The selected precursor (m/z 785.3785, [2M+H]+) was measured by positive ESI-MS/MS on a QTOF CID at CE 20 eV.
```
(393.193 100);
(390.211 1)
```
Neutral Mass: 392.1848
Formula: C22H24N4O3
Precursor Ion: C44H49N8O6+
Fragments: 393.193 C22H25N4O3+
